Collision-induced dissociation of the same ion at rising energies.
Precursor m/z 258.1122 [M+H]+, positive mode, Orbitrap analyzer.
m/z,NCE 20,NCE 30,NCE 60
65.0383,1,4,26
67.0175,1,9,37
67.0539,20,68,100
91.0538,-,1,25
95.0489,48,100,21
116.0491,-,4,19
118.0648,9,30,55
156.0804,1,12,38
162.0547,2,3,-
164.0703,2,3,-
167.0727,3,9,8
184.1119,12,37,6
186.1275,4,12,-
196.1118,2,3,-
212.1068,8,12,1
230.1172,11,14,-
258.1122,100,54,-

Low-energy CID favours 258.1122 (C15H16NO3+), whereas high-energy CID favours 67.0539 (C5H7+).
- Best-fit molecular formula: C15H15NO3
- What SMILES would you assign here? c12ccccc1N(C(=O)C1CC13CC3)CC2C(=O)O
- Molecule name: 1-{spiro[2.2]pentane-1-carbonyl}-2,3-dihydro-1H-indole-3-carboxylic acid
